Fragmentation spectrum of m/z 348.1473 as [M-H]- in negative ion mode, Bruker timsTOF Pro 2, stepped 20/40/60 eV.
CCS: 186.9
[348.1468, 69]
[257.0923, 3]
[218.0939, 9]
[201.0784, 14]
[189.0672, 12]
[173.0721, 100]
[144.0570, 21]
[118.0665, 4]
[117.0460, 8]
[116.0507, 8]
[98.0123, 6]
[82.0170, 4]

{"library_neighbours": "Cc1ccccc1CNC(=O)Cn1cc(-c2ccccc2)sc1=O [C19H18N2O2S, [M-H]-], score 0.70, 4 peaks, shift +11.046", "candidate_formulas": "C19H19N5O2 (+2.0 ppm), C18H23NO6 (+5.8 ppm), C10H26F2N5O2PS (+9.4 ppm); 55 CHNOPSFCl formulas within 10 ppm", "formula": "C19H19N5O2", "precursor_ion": "C19H18N5O2-", "smiles": "NC(=O)C(Cc1ccccc1)NC(=O)Cn1cc(-c2ccccc2)nn1", "name": "3-phenyl-2-[2-(4-phenyl-1H-1,2,3-triazol-1-yl)acetamido]propanamide"}
